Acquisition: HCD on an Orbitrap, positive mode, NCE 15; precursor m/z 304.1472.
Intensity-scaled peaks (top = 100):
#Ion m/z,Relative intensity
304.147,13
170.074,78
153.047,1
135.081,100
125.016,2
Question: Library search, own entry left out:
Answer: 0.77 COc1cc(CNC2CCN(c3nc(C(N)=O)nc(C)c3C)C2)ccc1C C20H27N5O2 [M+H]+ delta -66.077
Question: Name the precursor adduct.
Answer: [M+H]+
Question: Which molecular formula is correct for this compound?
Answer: C18H22ClNO
Question: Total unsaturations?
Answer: 8
Question: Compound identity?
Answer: Tecalcet
Question: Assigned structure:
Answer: C(CCNC(C)c1cccc(OC)c1)c1ccccc1Cl
